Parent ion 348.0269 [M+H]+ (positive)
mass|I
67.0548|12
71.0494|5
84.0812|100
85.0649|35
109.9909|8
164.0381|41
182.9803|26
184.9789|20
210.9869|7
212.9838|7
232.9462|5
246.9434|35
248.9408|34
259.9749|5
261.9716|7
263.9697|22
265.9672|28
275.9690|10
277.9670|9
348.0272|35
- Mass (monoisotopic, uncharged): 347.0191
- Best-fit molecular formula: C13H18BrNO3S
- Which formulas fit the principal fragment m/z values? 246.9434 C8H8BrO2S+; 164.0381 C5H10NO3S+; 84.0812 C5H10N+
- Detected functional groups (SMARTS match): sulfonamide; benzene ring; aryl bromide
- Canonical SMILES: Cc1cc(S(=O)(=O)NCC2CCCO2)c(C)cc1Br
- Instrument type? Bruker timsTOF Pro 2
- CE: 20 eV
- CCS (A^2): 168.7
